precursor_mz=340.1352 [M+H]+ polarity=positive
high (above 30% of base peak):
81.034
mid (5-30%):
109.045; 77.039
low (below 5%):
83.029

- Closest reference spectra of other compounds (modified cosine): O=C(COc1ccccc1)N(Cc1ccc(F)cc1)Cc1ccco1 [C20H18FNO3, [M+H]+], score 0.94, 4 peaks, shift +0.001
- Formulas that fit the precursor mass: C20H18FNO3 (+2.5 ppm), C12H17N7O5 (-3.5 ppm), C16H17N7S (+3.9 ppm), C14H27Cl2N3S (-6.9 ppm), C15H16F3N5O (-8.2 ppm); 55 CHNOPSFCl formulas within 10 ppm
- Anyone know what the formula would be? C20H18FNO3
- Calculated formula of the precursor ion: C20H19FNO3+
- What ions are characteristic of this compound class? 109.045 = fluorobenzyl; 77.039 = phenyl
- Translate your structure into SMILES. O=C(COc1ccccc1)N(Cc1ccco1)Cc1ccccc1F
- Compound: N-[(2-fluorophenyl)methyl]-N-[(furan-2-yl)methyl]-2-phenoxyacetamide
- MS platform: Bruker timsTOF Pro 2
- CE: 60 eV
- Collision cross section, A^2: 178.1
